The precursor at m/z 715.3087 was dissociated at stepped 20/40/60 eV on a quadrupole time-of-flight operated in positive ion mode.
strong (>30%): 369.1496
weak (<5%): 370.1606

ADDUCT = [2M+Na]+
FORMULA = C18H20F2N4O
PRECURSOR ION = C36H40F4N8NaO2+
FRAGMENTS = 369.1496 C18H20F2N4NaO+
